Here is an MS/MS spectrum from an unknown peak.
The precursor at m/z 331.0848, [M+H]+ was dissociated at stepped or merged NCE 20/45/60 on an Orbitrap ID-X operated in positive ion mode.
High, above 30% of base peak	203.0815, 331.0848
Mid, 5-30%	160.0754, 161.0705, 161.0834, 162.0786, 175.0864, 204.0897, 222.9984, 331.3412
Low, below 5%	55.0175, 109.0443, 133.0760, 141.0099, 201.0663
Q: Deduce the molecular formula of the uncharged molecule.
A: C17H15ClN2O3
Q: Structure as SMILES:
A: O=C(COc1ccc(Cl)cc1)Nc1ccc2c(c1)CCC(=O)N2
Q: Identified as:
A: 2-(4-chlorophenoxy)-N-(2-oxo-1,2,3,4-tetrahydroquinolin-6-yl)acetamide
